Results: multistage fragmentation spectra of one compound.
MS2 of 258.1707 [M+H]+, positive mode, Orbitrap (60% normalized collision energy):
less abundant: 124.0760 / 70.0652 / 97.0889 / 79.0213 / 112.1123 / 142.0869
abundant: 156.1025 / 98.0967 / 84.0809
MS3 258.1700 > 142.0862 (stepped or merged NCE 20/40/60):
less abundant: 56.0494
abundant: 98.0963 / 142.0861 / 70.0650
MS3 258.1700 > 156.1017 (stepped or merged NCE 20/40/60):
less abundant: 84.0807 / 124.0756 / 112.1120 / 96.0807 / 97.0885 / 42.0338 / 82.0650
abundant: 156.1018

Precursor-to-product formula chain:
C13H24NO4+ -(C6H12O2)-> C7H12NO2+
C13H24NO4+ -(C5H10O2)-> C8H14NO2+
Formula: C13H23NO4
Smiles: COC(=O)C1(C)CCCN(C(=O)OC(C)(C)C)C1
